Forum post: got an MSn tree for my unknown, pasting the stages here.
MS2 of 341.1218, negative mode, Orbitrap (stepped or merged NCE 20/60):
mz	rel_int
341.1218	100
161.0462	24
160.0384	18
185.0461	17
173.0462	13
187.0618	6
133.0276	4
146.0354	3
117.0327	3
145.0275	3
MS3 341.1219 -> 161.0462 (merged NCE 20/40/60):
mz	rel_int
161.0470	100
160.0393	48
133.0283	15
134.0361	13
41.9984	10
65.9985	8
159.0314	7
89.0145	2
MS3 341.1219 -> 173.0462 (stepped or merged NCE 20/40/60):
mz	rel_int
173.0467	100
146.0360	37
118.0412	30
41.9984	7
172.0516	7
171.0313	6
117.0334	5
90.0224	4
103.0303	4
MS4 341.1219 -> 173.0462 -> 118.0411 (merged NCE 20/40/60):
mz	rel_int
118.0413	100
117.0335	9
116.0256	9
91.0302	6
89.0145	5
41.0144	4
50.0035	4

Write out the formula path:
C18H15F2N4O- -(C11H10F2)-> C7H5N4O-
C18H15F2N4O- -(C10H10F2)-> C8H5N4O- -(C2HNO)-> C6H4N3-
Which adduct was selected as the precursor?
[M-H]-
Based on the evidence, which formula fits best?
C18H16F2N4O
Structural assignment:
c1(F)ccc(C2CCN(c3nccc4c(=O)[nH]cnc34)CC2)cc1F
